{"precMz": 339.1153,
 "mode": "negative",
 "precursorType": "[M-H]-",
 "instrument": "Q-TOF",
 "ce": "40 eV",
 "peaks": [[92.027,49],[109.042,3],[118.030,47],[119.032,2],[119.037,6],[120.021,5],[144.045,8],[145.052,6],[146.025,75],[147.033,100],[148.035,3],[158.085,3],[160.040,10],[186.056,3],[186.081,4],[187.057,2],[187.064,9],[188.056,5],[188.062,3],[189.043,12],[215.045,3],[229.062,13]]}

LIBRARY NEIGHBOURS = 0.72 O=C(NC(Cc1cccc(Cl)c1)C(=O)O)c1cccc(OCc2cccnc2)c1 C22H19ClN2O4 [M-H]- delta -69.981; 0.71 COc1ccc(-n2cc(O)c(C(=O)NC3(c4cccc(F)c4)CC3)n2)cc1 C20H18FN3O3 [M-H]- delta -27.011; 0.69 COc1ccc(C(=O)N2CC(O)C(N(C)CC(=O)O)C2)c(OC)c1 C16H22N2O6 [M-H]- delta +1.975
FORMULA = C19H17FN2O3
GROUPS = amide, benzene ring, aryl fluoride
SMILES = Cc1noc(C)c1NC(=O)c1cccc(OCc2ccc(F)cc2)c1
NAME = N-(3,5-dimethyl-1,2-oxazol-4-yl)-3-[(4-fluorophenyl)methoxy]benzamide
